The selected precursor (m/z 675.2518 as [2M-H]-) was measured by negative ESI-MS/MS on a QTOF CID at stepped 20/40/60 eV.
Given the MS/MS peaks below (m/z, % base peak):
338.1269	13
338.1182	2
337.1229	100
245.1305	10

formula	C16H22N2O4S
precursor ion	C32H43N4O8S2-
fragments	337.1229 C16H21N2O4S-, 245.1305 C14H17N2O2-
smiles	Cc1ccc(C(=O)N2CCCC(N3CCCS3(=O)=O)C2)cc1O
